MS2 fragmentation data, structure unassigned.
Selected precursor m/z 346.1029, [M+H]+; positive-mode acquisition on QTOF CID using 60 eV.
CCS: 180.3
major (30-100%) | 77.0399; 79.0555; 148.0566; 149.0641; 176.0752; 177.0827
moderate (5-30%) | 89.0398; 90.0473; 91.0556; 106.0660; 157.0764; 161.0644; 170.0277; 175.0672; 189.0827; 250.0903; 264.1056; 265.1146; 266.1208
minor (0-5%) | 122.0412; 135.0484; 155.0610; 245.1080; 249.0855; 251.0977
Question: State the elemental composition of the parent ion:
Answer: C17H17FN3O2S+
Question: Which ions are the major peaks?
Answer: 177.0827 C10H10FN2+; 170.0277 C7H8NO2S+; 148.0566 C9H7FN+
Question: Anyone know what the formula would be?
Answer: C17H16FN3O2S
Question: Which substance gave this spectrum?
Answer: 3-{[(8-fluoro-2-methylquinolin-4-yl)amino]methyl}benzene-1-sulfonamide
Question: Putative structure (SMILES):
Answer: Cc1cc(NCc2cccc(S(N)(=O)=O)c2)c2cccc(F)c2n1
